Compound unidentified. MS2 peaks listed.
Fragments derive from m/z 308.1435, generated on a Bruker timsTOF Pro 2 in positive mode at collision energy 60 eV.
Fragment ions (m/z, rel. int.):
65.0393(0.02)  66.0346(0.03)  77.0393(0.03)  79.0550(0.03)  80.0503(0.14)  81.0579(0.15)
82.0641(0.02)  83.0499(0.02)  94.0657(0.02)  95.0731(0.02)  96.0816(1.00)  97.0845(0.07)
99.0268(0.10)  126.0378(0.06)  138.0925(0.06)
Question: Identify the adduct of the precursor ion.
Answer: [M+H]+
Question: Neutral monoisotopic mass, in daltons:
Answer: 307.1354
Question: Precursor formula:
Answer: C15H22N3O2S+
Question: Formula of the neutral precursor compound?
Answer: C15H21N3O2S
Question: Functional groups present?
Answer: amide; thiazole
Question: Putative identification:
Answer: 2-(3,5-dimethyl-1,2-oxazol-4-yl)-N-[(5-ethyl-1,3-thiazol-2-yl)methyl]-2-methylpropanamide
Question: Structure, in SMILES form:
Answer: c1nc(CNC(=O)C(C)(C)c2c(C)noc2C)sc1CC
